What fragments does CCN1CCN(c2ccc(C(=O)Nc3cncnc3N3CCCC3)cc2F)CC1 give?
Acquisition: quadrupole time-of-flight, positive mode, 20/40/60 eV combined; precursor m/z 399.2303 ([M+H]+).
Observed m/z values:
- STRONG [>30%]: 235.124 [C13H16FN2O+]	399.231 [C21H28FN6O+]
- MEDIUM [5-30%]: 123.024 [C7H4FO+]	191.094 [C9H11N4O+]
- WEAK [<5%]: 151.079 [C9H10FN+]	164.051 [C9H7FNO+]
CCS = 208.4
